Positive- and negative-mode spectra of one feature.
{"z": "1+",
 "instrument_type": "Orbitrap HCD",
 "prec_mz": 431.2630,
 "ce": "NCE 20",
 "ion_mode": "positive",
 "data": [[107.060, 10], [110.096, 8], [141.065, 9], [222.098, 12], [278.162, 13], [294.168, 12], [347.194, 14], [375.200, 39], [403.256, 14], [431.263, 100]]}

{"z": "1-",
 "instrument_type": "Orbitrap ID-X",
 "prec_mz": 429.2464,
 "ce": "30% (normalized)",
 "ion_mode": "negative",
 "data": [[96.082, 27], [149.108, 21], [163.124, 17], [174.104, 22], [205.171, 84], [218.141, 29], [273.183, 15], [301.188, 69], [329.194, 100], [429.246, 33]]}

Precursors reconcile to 430.2557 from 431.2630 as [M+H]+, 430.2537 from 429.2464 as [M-H]-.
Question: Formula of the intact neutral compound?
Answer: C19H30N10O2
Question: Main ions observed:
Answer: from the [M+H]+ precursor, 375.200 C15H23N10O2+, 294.168 C12H20N7O2+, 107.060 C6H7N2+
Question: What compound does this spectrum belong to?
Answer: BTTAA
Question: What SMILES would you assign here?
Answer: CC(C)(C)n1cc(CN(Cc2cn(CC(=O)O)nn2)Cc2cn(C(C)(C)C)nn2)nn1
